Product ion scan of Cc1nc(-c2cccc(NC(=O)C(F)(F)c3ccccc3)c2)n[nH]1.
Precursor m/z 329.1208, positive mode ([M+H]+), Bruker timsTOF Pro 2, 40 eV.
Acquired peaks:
- High: 261.1136 / 185.0824 / 158.0716
- Mid: 289.1085 / 201.0774 / 220.0855 / 279.1043 / 144.0560 / 206.0941 / 280.1111 / 219.0785 / 117.0454 / 281.1195 / 233.1071 / 223.0670 / 260.1044 / 129.0452 / 221.0799 / 130.0656 / 309.1147
